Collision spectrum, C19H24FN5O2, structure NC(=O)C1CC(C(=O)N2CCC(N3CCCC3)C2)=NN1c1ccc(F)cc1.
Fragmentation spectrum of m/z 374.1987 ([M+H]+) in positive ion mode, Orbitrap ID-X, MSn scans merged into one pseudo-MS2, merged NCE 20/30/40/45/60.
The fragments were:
m/z: 374.197; 303.125; 234.067; 207.056; 189.046; 167.118; 163.067; 162.059; 139.087; 134.040; 124.112; 123.035; 122.040; 113.040; 97.040; 84.081; 82.065; 75.023; 70.065; 55.054
I(rel): 0.60; 0.07; 1.00; 0.31; 0.05; 0.25; 0.05; 0.10; 0.64; 0.05; 0.12; 0.11; 0.66; 0.15; 0.06; 0.06; 0.06; 0.23; 0.07; 0.05
ann: C19H25FN5O2+; C15H16FN4O2+; C11H9FN3O2+; -; C10H6FN2O+; C9H15N2O+; C9H8FN2+; C9H7FN2+; C7H11N2O+; C8H5FN+; C8H14N+; -; C7H5FN+; -; C4H5N2O+; C5H10N+; C5H8N+; C6H3+; C4H8N+; C4H7+
